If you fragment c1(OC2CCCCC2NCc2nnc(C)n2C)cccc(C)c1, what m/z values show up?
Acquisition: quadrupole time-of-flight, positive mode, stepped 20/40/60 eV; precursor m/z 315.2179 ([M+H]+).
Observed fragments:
{79.054, 0.06} C6H7+
{81.070, 0.18} C6H9+
{91.054, 0.02} C7H7+
{98.071, 1.00} C4H8N3+
{110.097, 0.13} C7H12N+
{121.065, 0.03} C8H9O+
{218.154, 0.28} C14H20NO+
{315.218, 0.23} C18H27N4O+
Collision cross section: 177.9
